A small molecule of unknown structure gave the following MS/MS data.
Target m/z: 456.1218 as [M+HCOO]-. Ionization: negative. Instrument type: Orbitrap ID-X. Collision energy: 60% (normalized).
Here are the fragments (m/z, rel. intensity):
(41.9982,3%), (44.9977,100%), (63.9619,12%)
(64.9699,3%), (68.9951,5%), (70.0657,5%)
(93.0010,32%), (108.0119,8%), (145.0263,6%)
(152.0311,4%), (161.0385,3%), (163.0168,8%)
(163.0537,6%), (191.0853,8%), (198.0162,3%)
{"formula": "C16H21F4N3O3S", "smiles": "c1cc(CNC(=O)NC2CCN(S(=O)(=O)CC)CC2)c(C(F)(F)F)cc1F"}
